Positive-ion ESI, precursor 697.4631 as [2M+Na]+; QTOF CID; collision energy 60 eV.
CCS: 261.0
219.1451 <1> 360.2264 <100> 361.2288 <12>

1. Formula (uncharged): C18H31N3O3
2. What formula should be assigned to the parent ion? C36H62N6NaO6+
3. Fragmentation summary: 360.2264 C18H31N3NaO3+
